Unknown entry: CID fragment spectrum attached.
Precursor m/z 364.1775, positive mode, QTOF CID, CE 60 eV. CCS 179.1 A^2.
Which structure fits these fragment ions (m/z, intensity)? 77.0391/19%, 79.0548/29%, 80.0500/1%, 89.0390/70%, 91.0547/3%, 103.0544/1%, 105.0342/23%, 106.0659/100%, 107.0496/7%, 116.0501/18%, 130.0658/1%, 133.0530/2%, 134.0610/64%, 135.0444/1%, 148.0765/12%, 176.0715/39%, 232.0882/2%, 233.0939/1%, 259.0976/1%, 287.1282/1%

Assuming [M+H]+, subtracting the adduct gives 364.1775 - 1.0073 = 363.1702 Da for the neutral.
Taking C20H21N5O2 from the 57 candidates at 10 ppm (+1.9 ppm error, RDBE 13).
My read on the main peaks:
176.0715 C10H10NO2+, loss of C10H12N4
134.0610 C8H8NO+, loss of C12H14N4O
106.0659 C7H8N+, loss of C13H14N4O2
105.0342 C7H5O+, loss of C13H17N5O; benzoyl
89.0390 C7H5+, loss of C13H17N5O2
79.0548 C6H7+, loss of C14H15N5O2
77.0391 C6H5+, loss of C14H17N5O2; phenyl
Likely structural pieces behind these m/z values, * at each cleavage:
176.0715 *C(=O)c1ccc(CNC(C)=O)cc1
106.0659 *NCc1ccc(*)cc1
105.0342 *C(=O)c1ccc(*)cc1
89.0390 *Cc1ccc(*)cc1
Our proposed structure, CCc1n[nH]c(-c2ccccc2NC(=O)c2ccc(CNC(C)=O)cc2)n1, matches the formula C20H21N5O2.
